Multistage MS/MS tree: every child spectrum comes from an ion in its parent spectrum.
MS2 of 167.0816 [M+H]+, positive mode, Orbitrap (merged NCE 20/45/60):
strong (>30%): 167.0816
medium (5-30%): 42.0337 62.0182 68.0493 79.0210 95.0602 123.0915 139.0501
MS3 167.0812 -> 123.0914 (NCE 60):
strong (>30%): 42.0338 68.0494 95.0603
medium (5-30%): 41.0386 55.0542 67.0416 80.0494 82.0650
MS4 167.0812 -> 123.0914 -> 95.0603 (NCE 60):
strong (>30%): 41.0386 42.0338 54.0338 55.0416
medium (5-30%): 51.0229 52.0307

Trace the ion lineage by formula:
C8H11N2O2+ -(CO2)-> C7H11N2+ -(C2H4)-> C5H7N2+
Empirical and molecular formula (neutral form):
C8H10N2O2
Tentative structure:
Cn1nc2c(c1C(=O)O)CCC2
